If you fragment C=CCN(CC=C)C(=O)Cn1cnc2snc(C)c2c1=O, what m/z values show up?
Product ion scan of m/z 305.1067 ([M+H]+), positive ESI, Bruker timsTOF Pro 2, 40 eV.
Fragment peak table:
168.0230 999
180.0233 953
150.0126 700
208.0178 502
152.0284 478
153.0122 412
141.0123 320
182.0382 303
CCS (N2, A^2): 172.0
